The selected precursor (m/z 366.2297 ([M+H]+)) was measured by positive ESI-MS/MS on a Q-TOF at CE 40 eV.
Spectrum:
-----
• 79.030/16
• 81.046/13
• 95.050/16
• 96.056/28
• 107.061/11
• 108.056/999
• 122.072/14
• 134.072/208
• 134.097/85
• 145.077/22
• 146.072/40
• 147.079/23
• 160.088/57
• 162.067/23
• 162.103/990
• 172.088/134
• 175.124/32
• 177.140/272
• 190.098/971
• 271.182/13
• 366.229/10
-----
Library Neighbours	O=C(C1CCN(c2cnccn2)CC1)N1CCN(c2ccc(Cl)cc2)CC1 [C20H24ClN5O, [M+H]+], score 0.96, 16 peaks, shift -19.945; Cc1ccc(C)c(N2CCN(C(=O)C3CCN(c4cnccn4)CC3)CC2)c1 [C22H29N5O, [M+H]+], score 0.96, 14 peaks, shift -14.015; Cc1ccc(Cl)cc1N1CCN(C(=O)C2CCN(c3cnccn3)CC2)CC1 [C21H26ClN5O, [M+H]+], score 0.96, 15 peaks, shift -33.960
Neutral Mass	365.2216
Formula	C21H27N5O
Precursor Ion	C21H28N5O+
Fragments	190.098 C10H12N3O+, 177.140 C11H17N2+, 162.103 C9H12N3+, 134.072 C7H8N3+, 108.056 C5H6N3+
Smiles	Cc1ccccc1N1CCN(C(=O)C2CCN(c3cnccn3)CC2)CC1
